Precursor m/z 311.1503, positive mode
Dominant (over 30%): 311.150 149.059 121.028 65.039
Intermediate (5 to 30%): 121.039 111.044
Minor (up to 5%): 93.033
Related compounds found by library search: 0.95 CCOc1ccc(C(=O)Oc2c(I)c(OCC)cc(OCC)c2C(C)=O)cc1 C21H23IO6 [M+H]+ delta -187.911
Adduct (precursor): [M+H]+
From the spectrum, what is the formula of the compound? C17H18N4O2
Annotated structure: CCOc1ccc(C(=O)Nc2nc3cccnc3n2CC)cc1
Instrument: Orbitrap ID-X, MSn scans merged into one pseudo-MS2
Which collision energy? NCE 15/20/30/40/60 merged
